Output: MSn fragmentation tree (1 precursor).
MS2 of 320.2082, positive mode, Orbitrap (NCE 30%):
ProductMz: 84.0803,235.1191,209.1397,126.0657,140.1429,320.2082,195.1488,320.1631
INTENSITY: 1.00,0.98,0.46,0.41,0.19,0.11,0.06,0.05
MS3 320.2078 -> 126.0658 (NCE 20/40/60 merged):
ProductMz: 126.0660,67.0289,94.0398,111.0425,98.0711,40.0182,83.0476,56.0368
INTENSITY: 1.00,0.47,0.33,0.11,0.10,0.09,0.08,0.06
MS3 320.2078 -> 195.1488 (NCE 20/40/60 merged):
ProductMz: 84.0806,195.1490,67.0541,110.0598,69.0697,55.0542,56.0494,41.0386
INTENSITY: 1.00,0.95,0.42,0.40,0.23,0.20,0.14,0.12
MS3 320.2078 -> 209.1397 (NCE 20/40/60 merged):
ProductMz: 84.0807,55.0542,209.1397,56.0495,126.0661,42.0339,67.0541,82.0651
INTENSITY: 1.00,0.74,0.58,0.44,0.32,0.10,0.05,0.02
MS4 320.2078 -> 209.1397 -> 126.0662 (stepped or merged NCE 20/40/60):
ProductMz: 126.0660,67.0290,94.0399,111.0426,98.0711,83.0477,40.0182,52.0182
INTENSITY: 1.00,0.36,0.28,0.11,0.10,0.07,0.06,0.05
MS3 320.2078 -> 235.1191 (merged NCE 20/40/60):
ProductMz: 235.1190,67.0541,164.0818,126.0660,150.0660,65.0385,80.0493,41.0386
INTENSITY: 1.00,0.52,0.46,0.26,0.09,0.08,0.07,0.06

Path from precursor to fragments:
C16H26N5O2+ -(C11H18N2O)-> C5H8N3O+
C16H26N5O2+ -(C5H7N3O)-> C11H19N2O+
C16H26N5O2+ -(C6H9NO)-> C10H17N4O+ -(C5H9N)-> C5H8N3O+
C16H26N5O2+ -(C5H11N)-> C11H15N4O2+
ADDUCT	[M+H]+
FORMULA	C16H25N5O2
SMILES	COc1nccnc1NC1CCN(C(=O)NC2CCCC2)CC1
NAME	N-CYCLOPENTYL-4-[(3-METHOXYPYRAZIN-2-YL)AMINO]PIPERIDINE-1-CARBOXAMIDE
